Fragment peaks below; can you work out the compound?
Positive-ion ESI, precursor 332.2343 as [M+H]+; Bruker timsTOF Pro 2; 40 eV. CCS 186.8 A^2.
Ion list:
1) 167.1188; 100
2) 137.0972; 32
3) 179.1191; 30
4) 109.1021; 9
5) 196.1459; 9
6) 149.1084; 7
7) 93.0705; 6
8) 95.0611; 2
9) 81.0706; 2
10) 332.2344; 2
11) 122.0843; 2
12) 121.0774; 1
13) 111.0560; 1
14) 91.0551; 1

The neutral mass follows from [M+H]+ as 332.2343 - 1.0073 = 331.2270 Da.
Mass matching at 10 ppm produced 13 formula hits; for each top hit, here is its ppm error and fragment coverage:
C16H30FN3O3 -0.3 ppm, 81%
C19H29N3O2 +3.2 ppm, 100%
C14H30ClN7 +5.7 ppm, 25%
C16H33N3O2S -7.0 ppm, 81%
C12H26FN9O +7.8 ppm, 100%
Result: C19H29N3O2 (+3.2 ppm, RDBE 7). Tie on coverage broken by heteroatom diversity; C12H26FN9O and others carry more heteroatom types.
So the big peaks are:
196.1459 C10H18N3O+, loss of C9H12O
179.1191 C10H15N2O+, loss of C9H15NO
167.1188 C9H15N2O+, loss of C10H15NO
149.1084 C9H13N2+, loss of C10H17NO2
137.0972 C9H13O+, loss of C10H17N3O
109.1021 C8H13+, loss of C11H17N3O2
93.0705 C7H9+, loss of C12H21N3O2
Compound: c1cn(C)c(C2OCCCC2CNC(=O)C=C2CCC(C)CC2)n1; Formula: C19H29N3O2
